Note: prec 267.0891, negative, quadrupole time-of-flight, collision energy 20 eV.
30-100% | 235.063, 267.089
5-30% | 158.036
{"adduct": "[M-H]-", "candidate_formulas": "C11H21FO2S2 (-1.2 ppm), C14H12N4O2 (+1.3 ppm), C11H18F2O3S (+7.1 ppm), C8H14F2N4O4 (-7.2 ppm), C7H17FN6S2 (+8.8 ppm); 22 CHNOPSFCl formulas within 10 ppm", "formula": "C14H12N4O2", "smiles": "COc1ncccc1C(=O)Nc1cccc2[nH]cnc12"}
